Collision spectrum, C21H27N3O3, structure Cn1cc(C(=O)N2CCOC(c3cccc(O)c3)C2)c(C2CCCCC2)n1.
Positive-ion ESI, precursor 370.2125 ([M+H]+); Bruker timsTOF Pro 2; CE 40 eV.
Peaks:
82.0297;0.12 <C4H4NO+>
95.0617;0.06 <C5H7N2+>
109.0403;0.41 <C5H5N2O+>
123.0563;0.17 <C6H7N2O+>
133.0779;0.07 <C8H9N2+>
163.1238;0.13 <C10H15N2+>
173.1080;1.00 <C11H13N2+>
191.1185;1.00 <C11H15N2O+>
201.1034;0.16 <C12H13N2O+>
215.1188;0.09 <C13H15N2O+>
283.1806;0.08
370.2136;0.63 <C21H28N3O3+>
Ion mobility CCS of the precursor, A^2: 194.7
